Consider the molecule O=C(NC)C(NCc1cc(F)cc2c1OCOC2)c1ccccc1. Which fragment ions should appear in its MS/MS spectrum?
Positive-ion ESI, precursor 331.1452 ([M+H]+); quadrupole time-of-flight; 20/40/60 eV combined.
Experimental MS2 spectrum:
Intense (>30%): [137.0404]
Moderate (5-30%): [109.0458 109.0621 120.0828 137.1068 167.0507 301.1344]
CCS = 173.4
